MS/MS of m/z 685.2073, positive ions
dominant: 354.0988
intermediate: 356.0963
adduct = [2M+Na]+
formula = C17H18ClN3O2
instrument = Bruker timsTOF Pro 2
collision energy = 20/40/60 eV combined
ccs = 252.4
